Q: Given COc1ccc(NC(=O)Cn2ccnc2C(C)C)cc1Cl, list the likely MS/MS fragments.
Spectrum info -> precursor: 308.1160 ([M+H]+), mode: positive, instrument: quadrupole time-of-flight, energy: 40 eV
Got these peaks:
111.0922:1.00
163.0635:0.53
148.0399:0.53
96.0688:0.37
308.1166:0.16
135.0686:0.16
109.0766:0.15
170.0374:0.15
293.0940:0.10
151.0872:0.10
95.0608:0.08
156.0216:0.07
